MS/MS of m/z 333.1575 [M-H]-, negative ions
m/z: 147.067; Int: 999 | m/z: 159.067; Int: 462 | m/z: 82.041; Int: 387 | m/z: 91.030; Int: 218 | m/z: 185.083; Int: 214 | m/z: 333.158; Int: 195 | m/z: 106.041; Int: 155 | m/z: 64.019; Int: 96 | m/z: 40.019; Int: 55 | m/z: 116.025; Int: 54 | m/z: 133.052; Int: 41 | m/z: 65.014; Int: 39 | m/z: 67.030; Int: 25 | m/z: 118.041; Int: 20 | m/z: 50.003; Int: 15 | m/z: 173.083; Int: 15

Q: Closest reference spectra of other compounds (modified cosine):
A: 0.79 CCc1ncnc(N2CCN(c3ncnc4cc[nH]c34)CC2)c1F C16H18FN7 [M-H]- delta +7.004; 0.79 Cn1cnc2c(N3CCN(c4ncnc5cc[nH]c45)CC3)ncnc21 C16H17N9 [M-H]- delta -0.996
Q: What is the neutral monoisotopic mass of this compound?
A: 334.1654
Q: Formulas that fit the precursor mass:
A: C17H18N8 (-2.0 ppm), C15H27ClN2O4 (-3.5 ppm), C13H26ClF3N2O2 (+3.8 ppm); 17 CHNOPSFCl formulas within 5 ppm
Q: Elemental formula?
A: C17H18N8
Q: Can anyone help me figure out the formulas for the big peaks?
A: 185.083 C10H9N4-; 159.067 C8H7N4-; 147.067 C7H7N4-
Q: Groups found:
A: piperazine, pyrazole, pyrimidine
Q: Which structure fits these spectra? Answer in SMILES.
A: Cc1cc(N2CCN(c3ncnc4cc[nH]c34)CC2)n2nccc2n1
Q: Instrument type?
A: Orbitrap ID-X, MSn scans merged into one pseudo-MS2
Q: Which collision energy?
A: stepped or merged NCE 20/30/40/60
